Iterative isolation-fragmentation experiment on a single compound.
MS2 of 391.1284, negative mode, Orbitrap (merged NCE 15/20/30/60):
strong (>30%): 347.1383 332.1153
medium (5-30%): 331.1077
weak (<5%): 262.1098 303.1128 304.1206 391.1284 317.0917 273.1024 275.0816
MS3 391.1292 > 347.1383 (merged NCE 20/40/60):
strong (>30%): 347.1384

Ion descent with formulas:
C22H19N2O5- -(CO2)-> C21H19N2O3-
Q: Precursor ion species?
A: [M-H]-
Q: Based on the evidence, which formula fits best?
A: C22H20N2O5
Q: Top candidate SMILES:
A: CCc1c2c(nc3ccc(O)cc13)-c1cc3c(c(=O)n1C2)COC(=O)C3(O)CC
Q: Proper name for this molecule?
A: 7-Ethyl-10-hydroxycamptothecin
